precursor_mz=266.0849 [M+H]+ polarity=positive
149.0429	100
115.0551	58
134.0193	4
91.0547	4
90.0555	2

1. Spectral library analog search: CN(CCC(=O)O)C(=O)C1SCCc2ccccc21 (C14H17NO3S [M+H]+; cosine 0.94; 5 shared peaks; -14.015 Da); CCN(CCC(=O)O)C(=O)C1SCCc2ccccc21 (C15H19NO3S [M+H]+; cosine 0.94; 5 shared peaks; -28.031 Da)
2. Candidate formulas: C13H15NO3S (+1.4 ppm), C14H8FN5 (+4.7 ppm), C11H12FN5S (-8.0 ppm), C9H15NO8 (-8.1 ppm), C5H11F4N5O3 (-8.2 ppm); 20 CHNOPSFCl formulas within 10 ppm
3. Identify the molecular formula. C13H15NO3S
4. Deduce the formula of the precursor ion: C13H16NO3S+
5. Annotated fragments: 149.0429 C9H9S+; 134.0193 C8H6S+; 115.0551 C9H7+; 91.0547 C7H7+
6. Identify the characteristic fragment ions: 91.0547 = benzyl/tropylium
7. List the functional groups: carboxylic acid, amide, thioether, benzene ring
8. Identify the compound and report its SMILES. CN(CC(=O)O)C(=O)C1SCCc2ccccc21
9. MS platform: Bruker timsTOF Pro 2
10. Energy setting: 40 eV
11. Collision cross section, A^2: 154.2
